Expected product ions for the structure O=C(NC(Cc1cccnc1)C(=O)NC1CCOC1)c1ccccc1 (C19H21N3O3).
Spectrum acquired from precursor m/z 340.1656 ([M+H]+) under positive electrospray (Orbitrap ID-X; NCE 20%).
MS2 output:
105.0333:50[C7H5O+] 209.1074:10[C14H13N2+] 219.1129:6[C12H15N2O2+] 225.1024:100[C14H13N2O+] 253.0972:96[C15H13N2O2+] 340.1653:30[C19H22N3O3+]
